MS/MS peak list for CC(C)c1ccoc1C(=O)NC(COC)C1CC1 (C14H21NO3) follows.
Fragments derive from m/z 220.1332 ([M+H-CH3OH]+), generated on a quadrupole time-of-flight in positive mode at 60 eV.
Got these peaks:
<peak_mz>65.0388 66.0468 77.0399 79.0542 81.0333 82.0768 91.0542 93.0363 94.0410 107.0728 109.0287 119.0495 120.0421 121.0292</peak_mz>
<I>8 41 100 41 12 10 76 12 34 21 83 19 56 22</I>
Ion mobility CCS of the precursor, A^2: 151.1
